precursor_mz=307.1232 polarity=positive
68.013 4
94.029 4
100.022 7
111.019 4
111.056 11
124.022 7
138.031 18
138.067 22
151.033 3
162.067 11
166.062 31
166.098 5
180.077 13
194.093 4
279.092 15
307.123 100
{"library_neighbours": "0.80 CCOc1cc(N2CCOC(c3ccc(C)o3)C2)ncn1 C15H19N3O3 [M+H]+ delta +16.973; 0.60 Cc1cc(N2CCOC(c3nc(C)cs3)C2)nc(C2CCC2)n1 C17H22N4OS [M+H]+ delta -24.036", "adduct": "[M+H]+", "formula": "C14H18N4O2S", "fragments": "279.092 C12H15N4O2S+; 166.062 C7H8N3O2+; 138.067 C6H8N3O+", "smiles": "n1cnc(OCC)cc1N1CCOC(c2nc(C)cs2)C1", "name": "4-(6-ethoxypyrimidin-4-yl)-2-(4-methyl-1,3-thiazol-2-yl)morpholine", "instrument": "Bruker timsTOF Pro 2", "collision_energy": "stepped 20/40/60 eV", "ccs": "166.7"}
